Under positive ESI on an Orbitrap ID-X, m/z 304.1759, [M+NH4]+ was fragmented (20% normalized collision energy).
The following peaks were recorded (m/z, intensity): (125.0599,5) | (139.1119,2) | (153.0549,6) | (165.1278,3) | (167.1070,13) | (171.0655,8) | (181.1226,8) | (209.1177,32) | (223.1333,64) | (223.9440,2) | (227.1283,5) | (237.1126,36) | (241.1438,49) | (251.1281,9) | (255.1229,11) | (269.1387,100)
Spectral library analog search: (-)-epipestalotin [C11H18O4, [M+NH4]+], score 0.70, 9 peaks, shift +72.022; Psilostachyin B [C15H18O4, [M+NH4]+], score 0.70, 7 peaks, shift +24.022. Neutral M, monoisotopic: 286.1416. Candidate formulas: C12H22ClF3N2 (-1.0 ppm), C15H26OS2 (-1.5 ppm), C14H22O6 (+1.5 ppm), C12H24F2O3S (+2.3 ppm), C11H23FO7 (-2.5 ppm); 12 CHNOPSFCl formulas within 5 ppm. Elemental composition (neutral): C14H22O6. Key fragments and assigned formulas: 269.1387 C14H21O5+, 255.1229 C13H19O5+, 251.1281 C14H19O4+, 241.1438 C13H21O4+, 237.1126 C13H17O4+, 223.1333 C13H19O3+, 209.1177 C12H17O3+, 167.1070 C10H15O2+. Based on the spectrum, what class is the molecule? Fatty alcohols. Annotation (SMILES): O=C(CC1C(=O)OC(C)(O)C1C)C(C)(CC)C(=O)OC. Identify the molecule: methyl 2-ethyl-4-[(3R,4R,5S)-5-hydroxy-4,5-dimethyl-2-oxooxolan-3-yl]-2-methyl-3-oxobutanoate.
